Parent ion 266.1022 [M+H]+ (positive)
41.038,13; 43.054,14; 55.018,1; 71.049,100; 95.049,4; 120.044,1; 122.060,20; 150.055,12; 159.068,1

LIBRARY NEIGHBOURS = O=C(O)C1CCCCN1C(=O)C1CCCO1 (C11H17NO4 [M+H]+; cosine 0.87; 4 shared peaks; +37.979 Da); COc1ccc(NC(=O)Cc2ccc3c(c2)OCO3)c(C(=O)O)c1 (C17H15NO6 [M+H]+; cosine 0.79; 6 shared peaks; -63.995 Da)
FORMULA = C13H15NO5
FRAGMENTS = 150.055 C8H8NO2+, 122.060 C7H8NO+, 95.049 C6H7O+, 71.049 C4H7O+, 43.054 C3H7+, 41.038 C3H5+
NAME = 5-methoxy-2-[(2S)-oxolane-2-amido]benzoic acid
SMILES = COc1ccc(NC(=O)C2CCCO2)c(C(=O)O)c1
INSTRUMENT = Orbitrap ID-X
COLLISION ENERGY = NCE 60
